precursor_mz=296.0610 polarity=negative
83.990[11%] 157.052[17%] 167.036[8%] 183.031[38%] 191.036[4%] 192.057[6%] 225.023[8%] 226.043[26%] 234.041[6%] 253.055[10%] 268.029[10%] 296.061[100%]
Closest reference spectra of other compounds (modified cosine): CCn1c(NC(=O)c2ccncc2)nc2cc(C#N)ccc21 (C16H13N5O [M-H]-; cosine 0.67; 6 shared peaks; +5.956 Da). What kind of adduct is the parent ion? [M-H]-. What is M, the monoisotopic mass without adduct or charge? 297.0684. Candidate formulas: C14H11N5OS (-0.5 ppm), C8H10F3N5O4 (-0.7 ppm), C15H17Cl2NO (-1.5 ppm), C13H15NO5S (+4.0 ppm), C12H18Cl2FNO2 (-5.3 ppm); 44 CHNOPSFCl formulas within 10 ppm. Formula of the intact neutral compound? C14H11N5OS. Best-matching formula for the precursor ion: C14H10N5OS-. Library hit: N-(5-cyano-1-ethyl-1H-1,3-benzodiazol-2-yl)-1,3-thiazole-4-carboxamide. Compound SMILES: CCn1c(NC(=O)c2cscn2)nc2cc(C#N)ccc21. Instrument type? Bruker timsTOF Pro 2. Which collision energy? stepped 20/40/60 eV. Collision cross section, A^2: 180.2.
